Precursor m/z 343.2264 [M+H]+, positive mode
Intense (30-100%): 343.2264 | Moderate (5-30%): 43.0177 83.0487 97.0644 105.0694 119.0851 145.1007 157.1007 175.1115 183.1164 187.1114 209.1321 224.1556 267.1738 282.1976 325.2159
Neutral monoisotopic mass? 342.2195. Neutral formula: C22H30O3. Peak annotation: 325.2159 C22H29O2+, 267.1738 C19H23O+, 224.1556 C17H20+, 209.1321 C16H17+, 187.1114 C13H15O+, 175.1115 C12H15O+, 97.0644 C6H9O+, 43.0177 C2H3O+. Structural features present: ketone; alcohol; steroid-type tetracycle. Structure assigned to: megestrol. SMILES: C1(C)=CC2C(CCC3(C)C2CCC3(O)C(C)=O)C2(C)CCC(=O)C=C12. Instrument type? Orbitrap ID-X. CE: merged NCE 20/30/60.
